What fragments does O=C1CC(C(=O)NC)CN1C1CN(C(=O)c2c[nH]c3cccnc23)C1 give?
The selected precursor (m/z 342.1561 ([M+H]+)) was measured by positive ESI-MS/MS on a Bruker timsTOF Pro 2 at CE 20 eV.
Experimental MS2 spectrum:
# tall, >30%
342.156 [C17H20N5O3+]
# medium, 5-30%
142.123 145.040 [C8H5N2O+] 174.066 [C9H8N3O+] 181.098 [C9H13N2O2+] 198.124 [C9H16N3O2+] 199.110 200.083 [C11H10N3O+]
Ion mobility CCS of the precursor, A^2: 180.4
